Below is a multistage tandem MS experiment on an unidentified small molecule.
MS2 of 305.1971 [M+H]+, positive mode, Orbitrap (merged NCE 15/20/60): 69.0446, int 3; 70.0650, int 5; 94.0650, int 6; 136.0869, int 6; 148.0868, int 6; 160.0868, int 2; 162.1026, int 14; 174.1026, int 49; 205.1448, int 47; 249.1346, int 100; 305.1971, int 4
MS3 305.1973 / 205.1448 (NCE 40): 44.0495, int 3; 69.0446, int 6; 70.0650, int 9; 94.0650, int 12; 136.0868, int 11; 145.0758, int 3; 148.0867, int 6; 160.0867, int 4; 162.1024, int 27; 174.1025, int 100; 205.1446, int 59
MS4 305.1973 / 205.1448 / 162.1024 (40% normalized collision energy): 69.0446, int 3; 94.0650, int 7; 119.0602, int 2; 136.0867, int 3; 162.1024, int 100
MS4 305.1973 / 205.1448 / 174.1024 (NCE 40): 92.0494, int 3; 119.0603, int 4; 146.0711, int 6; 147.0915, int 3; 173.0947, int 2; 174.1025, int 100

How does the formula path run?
C16H25N4O2+, minus C5H8O2 gives C11H17N4+, minus C2H5N gives C9H12N3+
C16H25N4O2+, minus C5H8O2 gives C11H17N4+, minus CH5N gives C10H12N3+
1. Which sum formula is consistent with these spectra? C16H24N4O2
2. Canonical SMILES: C1(N(C)C(=O)OC(C)(C)C)CN(c2cc3c(nn2)CCC3)C1
